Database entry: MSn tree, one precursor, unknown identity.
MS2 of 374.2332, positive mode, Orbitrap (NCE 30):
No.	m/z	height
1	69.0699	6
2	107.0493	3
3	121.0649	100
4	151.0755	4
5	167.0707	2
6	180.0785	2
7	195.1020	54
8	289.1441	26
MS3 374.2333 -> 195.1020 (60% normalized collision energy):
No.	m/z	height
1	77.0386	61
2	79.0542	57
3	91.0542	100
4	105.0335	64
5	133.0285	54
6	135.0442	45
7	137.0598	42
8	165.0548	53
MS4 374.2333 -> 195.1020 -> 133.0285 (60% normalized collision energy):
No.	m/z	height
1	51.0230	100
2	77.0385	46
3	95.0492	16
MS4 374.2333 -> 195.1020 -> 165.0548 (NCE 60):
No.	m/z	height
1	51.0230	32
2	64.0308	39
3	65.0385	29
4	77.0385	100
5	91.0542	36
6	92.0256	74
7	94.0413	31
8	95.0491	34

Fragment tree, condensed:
C22H32NO4+ -(C11H17NO)-> C11H15O3+ -(C3H10O)-> C8H5O2+
C22H32NO4+ -(C11H17NO)-> C11H15O3+ -(C2H6)-> C9H9O3+
- The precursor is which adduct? [M+NH4]+
- Formula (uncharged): C22H28O4
- Any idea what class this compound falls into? Phenylpropanoids and polyketides > Stilbenes
- Canonical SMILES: COc1cc(CCc2ccc(OCC=C(C)C)cc2)cc(OC)c1OC
